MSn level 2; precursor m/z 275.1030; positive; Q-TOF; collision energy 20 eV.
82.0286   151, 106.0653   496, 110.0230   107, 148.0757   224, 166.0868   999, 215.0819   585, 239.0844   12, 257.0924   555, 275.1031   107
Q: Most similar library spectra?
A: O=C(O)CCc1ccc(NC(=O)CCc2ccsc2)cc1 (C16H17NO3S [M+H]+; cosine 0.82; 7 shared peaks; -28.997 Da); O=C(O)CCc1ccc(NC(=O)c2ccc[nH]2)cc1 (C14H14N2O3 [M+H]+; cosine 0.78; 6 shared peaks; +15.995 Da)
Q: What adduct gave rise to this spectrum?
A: [M+H]+
Q: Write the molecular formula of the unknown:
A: C14H14N2O4
Q: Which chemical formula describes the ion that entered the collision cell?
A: C14H15N2O4+
Q: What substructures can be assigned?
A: carboxylic acid; amide; benzene ring
Q: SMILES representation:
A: O=C(O)CCc1ccc(NC(=O)Cc2ccon2)cc1
Q: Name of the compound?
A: 3-{4-[2-(1,2-oxazol-3-yl)acetamido]phenyl}propanoic acid
